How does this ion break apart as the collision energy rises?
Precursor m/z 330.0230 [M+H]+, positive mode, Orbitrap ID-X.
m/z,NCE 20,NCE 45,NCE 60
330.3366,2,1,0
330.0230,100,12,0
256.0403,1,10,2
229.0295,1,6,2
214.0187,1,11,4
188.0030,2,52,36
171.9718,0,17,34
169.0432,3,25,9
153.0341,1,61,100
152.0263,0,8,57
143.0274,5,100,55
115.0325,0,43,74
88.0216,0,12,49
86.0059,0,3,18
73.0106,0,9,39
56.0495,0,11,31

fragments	256.0403 C11H12Cl2N3+, 214.0187 C10H10Cl2N+, 188.0030 C8H8Cl2N+, 171.9718 C7H4Cl2N+, 169.0432 C7H9N2OS+, 152.0263 C8H7ClN+, 143.0274 C5H7N2OS+, 115.0325 C4H7N2S+
formula	C13H13Cl2N3OS
smiles	O=C1CSC(N2CCN(c3ccc(Cl)c(Cl)c3)CC2)=N1
name	2-[4-(3,4-dichlorophenyl)-1-piperazinyl]-1,3-thiazol-4(5H)-one
